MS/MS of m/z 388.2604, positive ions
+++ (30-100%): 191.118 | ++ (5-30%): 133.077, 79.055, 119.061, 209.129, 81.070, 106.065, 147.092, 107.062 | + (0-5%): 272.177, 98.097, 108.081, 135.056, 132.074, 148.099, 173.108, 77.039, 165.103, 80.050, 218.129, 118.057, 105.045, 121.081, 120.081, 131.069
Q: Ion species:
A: [M+H]+
Q: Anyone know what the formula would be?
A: C22H33N3O3
Q: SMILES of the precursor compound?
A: O=C(c1cc(N2CC(C)OC(C)C2)ccn1)N1CC(C)(C)OC2(CCCC2)C1
Q: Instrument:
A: Bruker timsTOF Pro 2
Q: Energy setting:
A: 60 eV
Q: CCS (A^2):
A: 200.4
